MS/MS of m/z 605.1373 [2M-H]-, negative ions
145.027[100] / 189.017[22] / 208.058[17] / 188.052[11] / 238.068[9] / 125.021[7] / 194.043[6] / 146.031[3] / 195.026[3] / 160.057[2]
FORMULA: C13H12F3NO4
FRAGMENTS: 238.068 C12H10F2NO2-; 208.058 C11H8F2NO-; 188.052 C11H7FNO-; 145.027 C7H4F3-; 125.021 C7H3F2-
GROUPS: carboxylic acid; amide; benzene ring; morpholine; aryl fluoride
SMILES: FC(F)c1ccc(C(=O)N2CCOCC2C(=O)O)c(F)c1
INSTRUMENT: Bruker timsTOF Pro 2
COLLISION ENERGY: 60 eV
CCS: 220.0
